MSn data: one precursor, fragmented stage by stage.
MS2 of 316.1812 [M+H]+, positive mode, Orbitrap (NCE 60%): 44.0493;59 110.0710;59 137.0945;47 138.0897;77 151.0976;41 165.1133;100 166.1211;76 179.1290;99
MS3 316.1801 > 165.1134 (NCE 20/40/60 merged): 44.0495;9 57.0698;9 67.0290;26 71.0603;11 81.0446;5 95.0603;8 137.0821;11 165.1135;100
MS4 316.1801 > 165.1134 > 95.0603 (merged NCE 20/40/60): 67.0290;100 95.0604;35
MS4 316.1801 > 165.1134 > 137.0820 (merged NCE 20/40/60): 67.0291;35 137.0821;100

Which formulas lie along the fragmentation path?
C13H26N5O2S+ -(C5H13NO2S)-> C8H13N4+ -(C3H6N2)-> C5H7N2+
C13H26N5O2S+ -(C5H13NO2S)-> C8H13N4+ -(C2H4)-> C6H9N4+
formula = C13H25N5O2S
smiles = CCCCS(=O)(=O)NCCNc1cc(NCC)nc(C)n1
